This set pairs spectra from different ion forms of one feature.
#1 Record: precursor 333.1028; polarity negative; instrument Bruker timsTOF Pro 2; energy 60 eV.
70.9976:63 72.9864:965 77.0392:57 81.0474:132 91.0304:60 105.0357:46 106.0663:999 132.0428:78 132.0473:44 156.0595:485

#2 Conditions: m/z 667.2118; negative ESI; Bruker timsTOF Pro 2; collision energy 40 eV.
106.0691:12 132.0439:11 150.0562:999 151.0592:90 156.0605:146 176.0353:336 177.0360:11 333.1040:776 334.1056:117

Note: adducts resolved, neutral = 334.1101 from 333.1028 as [M-H]-, 334.1095 from 667.2118 as [2M-H]-.
Formula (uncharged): C15H18N4O3S
Exercise: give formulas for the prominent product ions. from the [2M-H]- precursor, 176.0353 C9H6NO3-; 156.0605 C6H10N3S-; 150.0562 C8H8NO2-
Any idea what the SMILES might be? CC(C)(C)c1nnc(NC(=O)NCc2cccc(C(=O)O)c2)s1
